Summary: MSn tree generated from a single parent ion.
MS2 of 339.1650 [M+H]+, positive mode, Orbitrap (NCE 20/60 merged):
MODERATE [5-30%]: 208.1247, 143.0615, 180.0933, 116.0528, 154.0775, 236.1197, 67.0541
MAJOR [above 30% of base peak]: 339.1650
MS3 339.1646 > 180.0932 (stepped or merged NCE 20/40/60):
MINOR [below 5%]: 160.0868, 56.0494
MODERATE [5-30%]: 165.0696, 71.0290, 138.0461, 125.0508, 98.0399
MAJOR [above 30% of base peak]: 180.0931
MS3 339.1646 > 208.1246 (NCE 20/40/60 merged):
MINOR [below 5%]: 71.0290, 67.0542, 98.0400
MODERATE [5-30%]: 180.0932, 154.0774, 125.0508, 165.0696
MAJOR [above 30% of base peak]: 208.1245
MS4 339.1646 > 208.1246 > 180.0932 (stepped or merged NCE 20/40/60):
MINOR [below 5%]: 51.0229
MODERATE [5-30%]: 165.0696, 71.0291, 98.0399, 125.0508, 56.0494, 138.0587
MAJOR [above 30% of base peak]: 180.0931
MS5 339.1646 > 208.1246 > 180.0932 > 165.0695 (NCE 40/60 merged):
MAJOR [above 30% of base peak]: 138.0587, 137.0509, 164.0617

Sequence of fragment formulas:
C16H24FN4OS+ -(C7H13NOS)-> C9H11FN3+
C16H24FN4OS+ -(C5H9NOS)-> C11H15FN3+ -(C2H4)-> C9H11FN3+ -(CH3)-> C8H8FN3+
FORMULA: C16H23FN4OS
NAME: 4-[1-(6-ethyl-5-fluoropyrimidin-4-yl)piperidine-3-carbonyl]thiomorpholine
SMILES: CCc1ncnc(N2CCCC(C(=O)N3CCSCC3)C2)c1F
